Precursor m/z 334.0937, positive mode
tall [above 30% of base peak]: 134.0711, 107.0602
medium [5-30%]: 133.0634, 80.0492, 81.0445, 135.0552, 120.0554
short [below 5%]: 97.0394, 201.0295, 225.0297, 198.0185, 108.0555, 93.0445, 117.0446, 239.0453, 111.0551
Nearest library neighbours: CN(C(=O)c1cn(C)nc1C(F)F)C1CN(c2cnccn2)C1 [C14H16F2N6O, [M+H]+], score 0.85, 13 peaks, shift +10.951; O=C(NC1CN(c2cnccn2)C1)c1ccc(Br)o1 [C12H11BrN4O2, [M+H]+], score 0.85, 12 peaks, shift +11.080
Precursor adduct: [M+H]+
What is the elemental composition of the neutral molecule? C15H13F2N5S
Give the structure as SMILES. CN(c1nc2c(F)cc(F)cc2s1)C1CN(c2cnccn2)C1
Which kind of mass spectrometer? Orbitrap ID-X
Which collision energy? NCE 60
